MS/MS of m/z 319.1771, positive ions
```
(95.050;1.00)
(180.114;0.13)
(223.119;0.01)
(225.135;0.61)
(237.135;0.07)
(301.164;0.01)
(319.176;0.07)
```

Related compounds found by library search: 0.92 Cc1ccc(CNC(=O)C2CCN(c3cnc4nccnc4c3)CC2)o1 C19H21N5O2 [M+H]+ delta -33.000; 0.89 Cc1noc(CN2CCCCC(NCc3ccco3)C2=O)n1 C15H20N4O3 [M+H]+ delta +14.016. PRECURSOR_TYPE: [M+H]+. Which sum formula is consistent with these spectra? C16H22N4O3. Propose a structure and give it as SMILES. Cc1noc(CN2CCCCC(NCc3ccoc3C)C2=O)n1. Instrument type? Bruker timsTOF Pro 2. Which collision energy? 20 eV. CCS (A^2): 177.1.
